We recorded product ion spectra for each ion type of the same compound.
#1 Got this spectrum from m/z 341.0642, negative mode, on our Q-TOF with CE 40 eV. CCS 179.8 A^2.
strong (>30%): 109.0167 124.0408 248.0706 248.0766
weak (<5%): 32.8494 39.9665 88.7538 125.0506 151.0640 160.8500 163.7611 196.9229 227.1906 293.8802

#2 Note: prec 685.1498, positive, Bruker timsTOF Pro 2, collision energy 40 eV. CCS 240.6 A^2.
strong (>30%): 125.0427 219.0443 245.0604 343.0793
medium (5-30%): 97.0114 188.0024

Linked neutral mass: 342.0715 from 341.0642 as [M-H]-, 342.0713 from 685.1498 as [2M+H]+
FORMULA: C14H18N2O4S2
FRAGMENTS: from the [2M+H]+ precursor, 188.0024 C6H6NO4S+; 125.0427 C7H9S+; 97.0114 C5H5S+
SMILES: CNS(=O)(=O)c1cc(C(=O)N(C)C(C)Cc2cccs2)co1
NAME: N-methyl-5-(methylsulfamoyl)-N-[1-(thiophen-2-yl)propan-2-yl]furan-3-carboxamide
